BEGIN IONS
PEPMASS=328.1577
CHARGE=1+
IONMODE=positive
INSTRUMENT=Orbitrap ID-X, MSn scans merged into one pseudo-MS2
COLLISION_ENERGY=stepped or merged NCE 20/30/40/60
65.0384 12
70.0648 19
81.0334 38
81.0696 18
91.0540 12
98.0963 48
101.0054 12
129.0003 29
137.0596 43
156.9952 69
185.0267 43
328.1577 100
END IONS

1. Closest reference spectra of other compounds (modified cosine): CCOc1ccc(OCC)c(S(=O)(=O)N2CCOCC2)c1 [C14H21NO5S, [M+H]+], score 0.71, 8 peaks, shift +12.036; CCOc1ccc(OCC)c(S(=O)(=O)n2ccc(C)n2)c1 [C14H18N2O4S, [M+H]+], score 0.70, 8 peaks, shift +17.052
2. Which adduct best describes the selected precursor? [M+H]+
3. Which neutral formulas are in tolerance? C16H25NO4S (0.0 ppm), C14H19F2N5O2 (-0.8 ppm), C9H20ClF2N9 (+1.8 ppm), C15H23FN3O2P (-2.3 ppm), C17H18FN5O (+2.7 ppm); 19 CHNOPSFCl formulas within 5 ppm
4. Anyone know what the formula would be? C16H25NO4S
5. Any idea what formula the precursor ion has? C16H26NO4S+
6. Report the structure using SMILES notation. CCOc1ccc(OCC)c(S(=O)(=O)N2CCCCCC2)c1
